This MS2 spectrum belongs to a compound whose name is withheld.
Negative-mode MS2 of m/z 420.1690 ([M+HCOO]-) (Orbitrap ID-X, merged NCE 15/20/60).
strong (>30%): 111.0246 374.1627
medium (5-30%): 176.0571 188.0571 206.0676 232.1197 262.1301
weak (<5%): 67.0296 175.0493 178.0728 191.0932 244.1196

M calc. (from [M+HCOO]-): 420.1690 - 44.9982 = 375.1708 Da
formula_candidates=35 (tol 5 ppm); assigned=C18H22FN5O3; error=+0.3 ppm; rdbe=10
Candidate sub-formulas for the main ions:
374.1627 C18H21FN5O3-, loss of formic acid from the adduct (CH2O2)
262.1301 C12H16N5O2-, loss of C7H7FO3
206.0676 C8H8N5O2-, loss of C11H15FO3
178.0728 C7H8N5O-, loss of C12H15FO4
111.0246 C6H4FO-, loss of C13H19N5O4
Substructures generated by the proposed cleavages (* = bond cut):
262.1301 *CC(O)CNc1nc2c(cnn2C(C)(C)C)c(=O)[nH]1
206.0676 *CC(O)CNc1nc2c(cnn2*)c(=O)[nH]1
111.0246 *Oc1ccc(F)cc1
Pretty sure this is CC(C)(C)n1ncc2c(=O)[nH]c(NCC(O)COc3ccc(F)cc3)nc21 - formula checks out as C18H22FN5O3.
